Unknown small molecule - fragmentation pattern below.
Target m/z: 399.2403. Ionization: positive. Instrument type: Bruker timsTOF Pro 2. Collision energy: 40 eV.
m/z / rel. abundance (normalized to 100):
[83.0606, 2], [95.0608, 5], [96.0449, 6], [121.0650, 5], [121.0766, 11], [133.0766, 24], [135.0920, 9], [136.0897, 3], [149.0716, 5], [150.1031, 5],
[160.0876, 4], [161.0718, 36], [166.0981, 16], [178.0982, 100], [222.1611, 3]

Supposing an [M+H]+ ion, M works out to 399.2403 - 1.0073 = 398.2330 Da.
Tolerance 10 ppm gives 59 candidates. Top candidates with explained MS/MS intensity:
C19H31FN4O4 +0.2 ppm, 100%
C15H30N10OS +1.4 ppm, 99%
C22H30N4O3 +3.1 ppm, 99%
C17H31ClN8O +5.2 ppm, 100%
Tied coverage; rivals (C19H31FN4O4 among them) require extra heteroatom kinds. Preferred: C22H30N4O3, +3.1 ppm, RDBE 10.
Explained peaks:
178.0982 C9H12N3O+, loss of C13H19NO2
166.0981 C8H12N3O+, loss of C14H19NO2
161.0718 C9H9N2O+, loss of C13H22N2O2
149.0716 C8H9N2O+, loss of C14H22N2O2
135.0920 C8H11N2+, loss of C14H20N2O3
133.0766 C8H9N2+, loss of C14H22N2O3
121.0766 C7H9N2+, loss of C15H22N2O3
96.0449 C5H6NO+, loss of C17H25N3O2
95.0608 C5H7N2+, loss of C17H24N2O3
Assigned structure Cc1ccccc1OCC(=O)NCC1CC(=O)N(C(C)(C)C)C1c1cnn(C)c1; molecular formula C22H30N4O3.
